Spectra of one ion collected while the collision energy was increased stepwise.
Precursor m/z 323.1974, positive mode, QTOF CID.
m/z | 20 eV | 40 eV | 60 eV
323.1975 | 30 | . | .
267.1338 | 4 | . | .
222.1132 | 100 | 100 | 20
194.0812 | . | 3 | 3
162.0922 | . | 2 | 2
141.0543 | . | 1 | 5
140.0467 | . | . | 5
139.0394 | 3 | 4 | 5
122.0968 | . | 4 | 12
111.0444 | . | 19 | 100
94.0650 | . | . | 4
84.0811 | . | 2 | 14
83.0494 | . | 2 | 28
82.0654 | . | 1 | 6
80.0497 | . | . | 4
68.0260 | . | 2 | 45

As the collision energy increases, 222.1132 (C12H16NO3+) gives way to 111.0444 (C6H7O2+) as the dominant ion.
Precursor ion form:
[M+H]+
Which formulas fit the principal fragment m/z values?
222.1132 C12H16NO3+, 122.0968 C8H12N+, 111.0444 C6H7O2+, 84.0811 C5H10N+, 83.0494 C5H7O+, 68.0260 C4H4O+
Which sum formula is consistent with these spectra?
C17H26N2O4
What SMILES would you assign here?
COc1coc(CN2CCCCC2C(=O)NC(C)(C)C)cc1=O
Identify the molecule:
N-tert-butyl-1-[(5-methoxy-4-oxo-4H-pyran-2-yl)methyl]piperidine-2-carboxamide
